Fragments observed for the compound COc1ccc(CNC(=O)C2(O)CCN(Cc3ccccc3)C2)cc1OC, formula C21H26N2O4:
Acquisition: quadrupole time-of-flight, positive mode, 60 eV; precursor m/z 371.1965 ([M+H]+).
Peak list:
77.0391   6 <C6H5+>
78.0464   3 <C6H6+>
79.0549   8 <C6H7+>
80.0624   4 <C6H8+>
90.0466   8 <C7H6+>
91.0545   73 <C7H7+>
105.0340   5 <C7H5O+>
106.0415   7 <C7H6O+>
107.0494   59 <C7H7O+>
108.0571   18 <C7H8O+>
118.0412   4 <C8H6O+>
135.0445   17 <C8H7O2+>
151.0758   100 <C9H11O2+>
